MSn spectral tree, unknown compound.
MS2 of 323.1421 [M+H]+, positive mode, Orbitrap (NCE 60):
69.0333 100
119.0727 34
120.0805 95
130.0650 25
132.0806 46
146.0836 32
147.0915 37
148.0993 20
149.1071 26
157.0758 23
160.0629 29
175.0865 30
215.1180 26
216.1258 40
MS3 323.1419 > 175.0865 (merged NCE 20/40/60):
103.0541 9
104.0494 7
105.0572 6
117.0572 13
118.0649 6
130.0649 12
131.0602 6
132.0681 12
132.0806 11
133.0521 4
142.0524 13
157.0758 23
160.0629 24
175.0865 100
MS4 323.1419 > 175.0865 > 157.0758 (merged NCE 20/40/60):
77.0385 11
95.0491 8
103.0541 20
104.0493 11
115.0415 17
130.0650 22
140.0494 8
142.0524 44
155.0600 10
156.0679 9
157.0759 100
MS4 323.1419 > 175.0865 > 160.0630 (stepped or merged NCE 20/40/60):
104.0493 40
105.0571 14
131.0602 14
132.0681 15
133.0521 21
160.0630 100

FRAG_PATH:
C16H23N2O3S+ -(C6H12O2S)-> C10H11N2O+ -(H2O)-> C10H9N2+
C16H23N2O3S+ -(C6H12O2S)-> C10H11N2O+ -(CH3)-> C9H8N2O+
Q: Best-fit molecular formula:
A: C16H22N2O3S
Q: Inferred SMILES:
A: CC(C)S(=O)(=O)Nc1ccc2c(c1)CN(C(=O)C1CC1)CC2
